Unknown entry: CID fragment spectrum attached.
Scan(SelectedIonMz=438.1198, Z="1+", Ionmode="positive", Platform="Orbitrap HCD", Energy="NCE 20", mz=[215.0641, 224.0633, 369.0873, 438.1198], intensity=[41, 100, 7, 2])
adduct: [M+H]+
formula: C22H17F2N5OS
smiles: n1(CC(O)(c2cc(F)ccc2F)C(C)c2nc(-c3ccc(C#N)cc3)cs2)cncn1
name: Isavuconazole
